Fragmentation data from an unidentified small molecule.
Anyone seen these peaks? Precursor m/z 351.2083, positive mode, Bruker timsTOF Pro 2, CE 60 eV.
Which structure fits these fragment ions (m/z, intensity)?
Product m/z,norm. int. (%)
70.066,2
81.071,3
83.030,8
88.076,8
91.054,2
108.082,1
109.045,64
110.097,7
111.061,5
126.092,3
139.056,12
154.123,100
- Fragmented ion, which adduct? [M+H]+
- Empirical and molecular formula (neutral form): C19H27FN2O3
- Can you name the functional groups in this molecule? amide, methoxy, tertiary amine, benzene ring, morpholine, aryl fluoride
- Give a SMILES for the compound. COc1ccc(F)cc1CNC(=O)CC1(N2CCOCC2)CCCC1
